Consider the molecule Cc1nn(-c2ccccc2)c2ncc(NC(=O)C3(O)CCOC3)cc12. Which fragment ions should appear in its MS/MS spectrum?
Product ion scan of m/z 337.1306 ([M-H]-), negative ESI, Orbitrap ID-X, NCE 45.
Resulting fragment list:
85.0290 27 C4H5O2-
154.0529 76
155.0607 135
181.0637 52
182.0715 48
208.0746 398
223.0981 999 C13H11N4-
